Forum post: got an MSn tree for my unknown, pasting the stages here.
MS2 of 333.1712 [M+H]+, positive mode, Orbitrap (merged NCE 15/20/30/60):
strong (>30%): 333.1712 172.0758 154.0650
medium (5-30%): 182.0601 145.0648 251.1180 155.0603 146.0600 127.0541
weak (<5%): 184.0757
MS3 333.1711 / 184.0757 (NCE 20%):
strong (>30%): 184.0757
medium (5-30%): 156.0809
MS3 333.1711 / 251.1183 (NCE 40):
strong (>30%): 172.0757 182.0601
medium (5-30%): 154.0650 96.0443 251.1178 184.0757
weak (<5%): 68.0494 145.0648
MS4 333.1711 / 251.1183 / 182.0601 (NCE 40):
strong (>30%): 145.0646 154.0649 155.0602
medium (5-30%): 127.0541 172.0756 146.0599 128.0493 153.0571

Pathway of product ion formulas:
C20H21N4O+, minus C8H11N3 gives C12H10NO+
C20H21N4O+, minus C4H6N2 gives C16H15N2O+, minus C4H7N gives C12H8NO+
Question: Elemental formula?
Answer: C20H20N4O
Question: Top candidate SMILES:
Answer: Cc1cnn(C2CCN(C(=O)c3cncc(-c4ccccc4)c3)C2)c1
